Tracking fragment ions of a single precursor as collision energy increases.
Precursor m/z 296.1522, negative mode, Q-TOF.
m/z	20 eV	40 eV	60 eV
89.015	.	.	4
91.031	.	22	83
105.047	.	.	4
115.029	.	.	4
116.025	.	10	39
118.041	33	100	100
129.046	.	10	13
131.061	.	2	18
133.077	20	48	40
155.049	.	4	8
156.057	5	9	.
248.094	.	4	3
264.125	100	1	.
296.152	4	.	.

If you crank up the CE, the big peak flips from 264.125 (C15H14N5-) to 118.041 (C6H4N3-).
Question: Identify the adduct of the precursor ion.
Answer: [M-H]-
Question: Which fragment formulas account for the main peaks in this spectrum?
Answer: 264.125 C15H14N5-; 133.077 C8H9N2-; 131.061 C8H7N2-; 129.046 C8H5N2-; 118.041 C6H4N3-; 116.025 C6H2N3-; 91.031 C5H3N2-
Question: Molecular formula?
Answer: C16H19N5O
Question: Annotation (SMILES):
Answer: COC1CC(c2nc(C)c(C)[nH]2)N(c2ccc(C#N)cn2)C1
